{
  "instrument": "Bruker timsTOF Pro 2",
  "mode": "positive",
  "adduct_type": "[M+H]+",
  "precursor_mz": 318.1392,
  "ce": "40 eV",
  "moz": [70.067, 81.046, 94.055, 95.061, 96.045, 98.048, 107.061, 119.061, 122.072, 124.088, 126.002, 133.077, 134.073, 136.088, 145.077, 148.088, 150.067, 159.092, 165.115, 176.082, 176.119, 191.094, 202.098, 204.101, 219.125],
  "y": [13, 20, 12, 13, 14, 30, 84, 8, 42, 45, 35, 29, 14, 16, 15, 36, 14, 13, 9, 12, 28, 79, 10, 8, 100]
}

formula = C15H19N5OS
smiles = CN(Cc1ncccn1)C1CCN(C(=O)Nc2ccsc2)C1
